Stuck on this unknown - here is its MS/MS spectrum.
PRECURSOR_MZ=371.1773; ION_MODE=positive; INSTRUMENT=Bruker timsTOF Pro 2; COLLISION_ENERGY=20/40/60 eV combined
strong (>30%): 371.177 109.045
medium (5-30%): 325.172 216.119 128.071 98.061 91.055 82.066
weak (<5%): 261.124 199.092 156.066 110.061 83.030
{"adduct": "[M+H]+", "precursor_ion": "C21H24FN2O3+", "formula": "C21H23FN2O3", "rdbe": "11", "smiles": "O=C(O)C1CCC(C(=O)N(Cc2ccccc2)Cc2ccc(F)cc2)CN1", "name": "5-{benzyl[(4-fluorophenyl)methyl]carbamoyl}piperidine-2-carboxylic acid"}
